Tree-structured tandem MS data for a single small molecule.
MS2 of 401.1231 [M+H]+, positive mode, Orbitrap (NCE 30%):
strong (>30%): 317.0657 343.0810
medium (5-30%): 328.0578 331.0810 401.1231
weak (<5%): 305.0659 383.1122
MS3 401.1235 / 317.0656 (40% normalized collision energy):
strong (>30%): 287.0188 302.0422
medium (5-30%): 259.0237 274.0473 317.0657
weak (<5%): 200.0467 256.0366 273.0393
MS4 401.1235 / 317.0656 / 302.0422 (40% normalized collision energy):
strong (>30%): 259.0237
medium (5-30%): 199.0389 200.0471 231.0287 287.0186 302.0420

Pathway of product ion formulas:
C21H21O8+, minus C5H8O gives C16H13O7+, minus CH3 gives C15H10O7+
- Provide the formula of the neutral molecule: C21H20O8
- Class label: Organoheterocyclic compounds > Benzopyrans > 1-benzopyrans
- Connectivity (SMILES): COc1c2c(c(O)c3c(=O)c4c(OC)c(O)ccc4oc13)C1CCCC(C)(O2)O1
